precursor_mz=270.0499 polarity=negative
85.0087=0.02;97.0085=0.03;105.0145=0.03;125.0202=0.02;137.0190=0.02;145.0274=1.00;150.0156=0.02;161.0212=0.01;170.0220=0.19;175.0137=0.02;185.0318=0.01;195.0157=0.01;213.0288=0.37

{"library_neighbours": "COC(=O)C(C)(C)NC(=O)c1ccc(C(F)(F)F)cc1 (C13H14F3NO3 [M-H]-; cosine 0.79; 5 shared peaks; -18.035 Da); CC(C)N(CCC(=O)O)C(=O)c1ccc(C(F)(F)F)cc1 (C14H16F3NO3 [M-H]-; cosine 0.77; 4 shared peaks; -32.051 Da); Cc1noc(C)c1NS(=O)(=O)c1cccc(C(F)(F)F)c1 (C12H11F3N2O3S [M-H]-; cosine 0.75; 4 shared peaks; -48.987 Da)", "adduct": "[M-H]-", "neutral_mass": "271.0569", "candidate_formulas": "C7H14ClN3O6 (+0.2 ppm), C11H8F3N3O2 (+1.2 ppm), C8H18ClN3OS2 (-3.0 ppm); 29 CHNOPSFCl formulas within 10 ppm", "formula": "C11H8F3N3O2", "precursor_ion": "C11H7F3N3O2-", "groups": "amide, benzene ring, trifluoromethyl", "smiles": "Cc1noc(NC(=O)c2cccc(C(F)(F)F)c2)n1", "instrument": "Bruker timsTOF Pro 2", "collision_energy": "60 eV", "ccs": "156.2"}
